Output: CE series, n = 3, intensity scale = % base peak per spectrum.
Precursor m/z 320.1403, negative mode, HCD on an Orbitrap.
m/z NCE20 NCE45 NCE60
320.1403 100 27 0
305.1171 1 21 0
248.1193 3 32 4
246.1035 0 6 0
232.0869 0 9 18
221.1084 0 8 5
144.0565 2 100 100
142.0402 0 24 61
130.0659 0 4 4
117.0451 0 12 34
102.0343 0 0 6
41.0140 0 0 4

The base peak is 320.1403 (C19H18N3O2-) when the collision energy is low and 144.0565 (C8H6N3-) when it is high.
1. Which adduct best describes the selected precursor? [M-H]-
2. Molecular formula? C19H19N3O2
3. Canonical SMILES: CCOC(=O)c1nc(NC(C)c2ccccc2)c2ccccc2n1
4. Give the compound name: ethyl 4-[(1-phenylethyl)amino]quinazoline-2-carboxylate
